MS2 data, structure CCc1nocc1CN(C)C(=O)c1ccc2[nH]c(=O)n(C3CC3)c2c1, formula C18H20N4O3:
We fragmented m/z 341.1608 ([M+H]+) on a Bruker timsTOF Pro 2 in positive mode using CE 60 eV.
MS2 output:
# MEDIUM [5-30%]
103.0553	106.0533	118.0665	128.0501	132.0327	144.0687	147.0560	160.0270	171.0560	175.0872
# TALL [>30%]
82.0299	119.0615	130.0535	130.0662	131.0681	134.0479	145.0770	158.0482	173.0718	201.0670
CCS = 185.6
